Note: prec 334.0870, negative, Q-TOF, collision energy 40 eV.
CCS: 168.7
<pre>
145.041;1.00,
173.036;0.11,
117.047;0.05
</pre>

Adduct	[M-H]-
Candidate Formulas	C15H17N3O4S (+0.9 ppm), C8H20ClFN5O4P (+5.2 ppm), C15H14FN3O5 (+7.5 ppm), C10H15F2N7O2S (-9.9 ppm); 75 CHNOPSFCl formulas within 10 ppm
Formula	C15H17N3O4S
Rdbe	9
Groups	amide; sulfone; benzene ring; pyrrolidine; imidazole
Smiles	O=C(Cn1c(=O)[nH]c2ccccc21)N1CC2CCS(=O)(=O)C2C1
